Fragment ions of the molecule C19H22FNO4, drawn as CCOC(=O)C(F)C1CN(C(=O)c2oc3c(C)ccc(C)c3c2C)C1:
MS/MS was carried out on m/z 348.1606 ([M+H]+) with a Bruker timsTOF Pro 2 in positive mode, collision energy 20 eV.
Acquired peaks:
masses = [187.0759, 320.1304, 348.1609]
heights = [100, 15, 86]
Collision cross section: 185.1
